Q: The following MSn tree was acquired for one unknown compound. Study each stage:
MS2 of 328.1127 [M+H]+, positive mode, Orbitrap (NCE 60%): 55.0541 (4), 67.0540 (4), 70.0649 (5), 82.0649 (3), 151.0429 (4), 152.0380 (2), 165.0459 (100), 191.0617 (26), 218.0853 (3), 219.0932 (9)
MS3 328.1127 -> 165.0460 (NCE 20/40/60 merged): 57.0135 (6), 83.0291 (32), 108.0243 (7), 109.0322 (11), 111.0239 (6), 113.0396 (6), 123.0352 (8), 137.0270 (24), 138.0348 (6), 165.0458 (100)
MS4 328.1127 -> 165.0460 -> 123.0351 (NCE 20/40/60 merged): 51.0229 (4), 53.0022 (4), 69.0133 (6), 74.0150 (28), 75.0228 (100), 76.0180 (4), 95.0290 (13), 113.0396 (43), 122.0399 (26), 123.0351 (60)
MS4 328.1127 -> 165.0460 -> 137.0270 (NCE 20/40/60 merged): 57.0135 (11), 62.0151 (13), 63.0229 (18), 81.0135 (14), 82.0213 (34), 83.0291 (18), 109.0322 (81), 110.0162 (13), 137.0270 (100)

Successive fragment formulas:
C14H19FN3O3S+ -(C6H13NO2S)-> C8H6FN2O+ -(C2H2O)-> C6H4FN2+
C14H19FN3O3S+ -(C6H13NO2S)-> C8H6FN2O+ -(CH2N)-> C7H4FNO+
Formula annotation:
C14H18FN3O3S
Enter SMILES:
CN(C1CCN(c2nc3ccc(F)cc3o2)CC1)S(C)(=O)=O
Which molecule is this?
N-[1-(6-fluoro-1,3-benzoxazol-2-yl)piperidin-4-yl]-N-methylmethanesulfonamide
